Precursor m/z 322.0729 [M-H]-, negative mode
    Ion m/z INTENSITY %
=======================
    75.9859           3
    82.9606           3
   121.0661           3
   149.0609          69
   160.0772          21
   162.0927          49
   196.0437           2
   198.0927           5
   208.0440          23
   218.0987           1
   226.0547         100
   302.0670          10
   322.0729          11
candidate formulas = C11H19ClN3O4P (0.0 ppm), C13H16F3NO3S (-0.4 ppm), C10H14F5NO5 (+3.0 ppm), C8H19F2N3O4S2 (+5.2 ppm), C12H14N5O4P (+5.7 ppm); 67 CHNOPSFCl formulas within 10 ppm
formula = C13H16F3NO3S
precursor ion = C13H15F3NO3S-
neutral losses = FH (hydrogen fluoride) to 302.0670
groups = sulfonamide; benzene ring; trifluoromethyl
smiles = CC1c2ccccc2OC1CNS(=O)(=O)CCC(F)(F)F
instrument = Bruker timsTOF Pro 2
collision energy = 20 eV
ccs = 169.4
